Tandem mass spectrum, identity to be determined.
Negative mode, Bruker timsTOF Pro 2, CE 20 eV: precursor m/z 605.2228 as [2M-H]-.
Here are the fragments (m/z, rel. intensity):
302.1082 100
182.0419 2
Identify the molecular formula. C14H17N5OS. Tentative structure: C(=O)(NCCc1ncc(C)cn1)Nc1nc2c(s1)CCC2. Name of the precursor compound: 3-{4H,5H,6H-cyclopenta[d][1,3]thiazol-2-yl}-1-[2-(5-methylpyrimidin-2-yl)ethyl]urea.
